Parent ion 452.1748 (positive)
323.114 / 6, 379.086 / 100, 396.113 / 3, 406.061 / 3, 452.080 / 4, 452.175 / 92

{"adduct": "[M+H]+", "candidate_formulas": "C23H25N5O3S (-0.6 ppm), C21H19F2N9O (-1.2 ppm), C17H28Cl2FN7O2 (+2.1 ppm), C12H27F2N7O7S (+3.2 ppm); 103 CHNOPSFCl formulas within 5 ppm", "formula": "C23H25N5O3S", "fragments": "379.086 C19H15N4O3S+", "rdbe": "14", "groups": "amide; methoxy; thioether; benzene ring; pyrimidine", "smiles": "CCC(C)NC(=O)CSc1nc2cc(OC)c(OC)cc2c2nc(-c3ccccc3)nn12", "instrument": "Orbitrap ID-X", "collision_energy": "20% (normalized)"}
